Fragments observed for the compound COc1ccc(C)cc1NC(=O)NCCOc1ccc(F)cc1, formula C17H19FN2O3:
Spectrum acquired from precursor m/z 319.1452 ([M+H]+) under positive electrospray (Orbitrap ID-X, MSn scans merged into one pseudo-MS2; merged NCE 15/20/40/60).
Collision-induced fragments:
44.0494 42
77.0385 13
78.0463 31
79.0541 9
80.0494 5
94.0651 8
95.0491 8
106.0413 4
106.0650 14
122.0599 29
123.0677 100
138.0913 81
156.0818 32
319.1451 7
